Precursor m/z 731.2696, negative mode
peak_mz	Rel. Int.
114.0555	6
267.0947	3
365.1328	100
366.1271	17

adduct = [2M-H]-
neutral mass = 366.1391
formula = C18H20F2N2O4
name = 1-({[1-(2,4-difluorobenzoyl)piperidin-4-yl]formamido}methyl)cyclopropane-1-carboxylic acid
smiles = O=C(NCC1(C(=O)O)CC1)C1CCN(C(=O)c2ccc(F)cc2F)CC1
instrument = Bruker timsTOF Pro 2
collision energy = 20/40/60 eV combined
ccs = 268.1
